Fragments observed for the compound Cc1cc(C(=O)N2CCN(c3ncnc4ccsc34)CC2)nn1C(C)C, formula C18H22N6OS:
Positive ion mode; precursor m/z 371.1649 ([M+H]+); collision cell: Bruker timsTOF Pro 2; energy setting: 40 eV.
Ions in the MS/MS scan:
strong (>30%): 109.0399 151.0869
medium (5-30%): 178.0980 220.1449
weak (<5%): 178.0437 194.1290 221.0861 371.1654
CCS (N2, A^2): 193.5
